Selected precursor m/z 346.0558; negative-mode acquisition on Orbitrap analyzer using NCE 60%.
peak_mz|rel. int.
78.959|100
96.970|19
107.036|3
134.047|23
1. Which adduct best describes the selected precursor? [M-H]-
2. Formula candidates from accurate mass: C10H14N5O7P (0.0 ppm), C13H19ClN3O2PS (+1.9 ppm), C12H9F4N5O3 (-3.1 ppm), C20H13NO3S (+4.2 ppm); 50 CHNOPSFCl formulas within 5 ppm
3. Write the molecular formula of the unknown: C10H14N5O7P
4. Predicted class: Nucleosides, nucleotides, and analogues > Purine nucleotides > Purine ribonucleotides
5. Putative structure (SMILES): O1C(COP(=O)(O)O)C(O)C(O)C1n1cnc2c(N)ncnc21
6. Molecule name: 5'-adenylic acid
7. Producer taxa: Homo sapiens, Caenorhabditis elegans, Phaseolus vulgaris, Arabidopsis thaliana
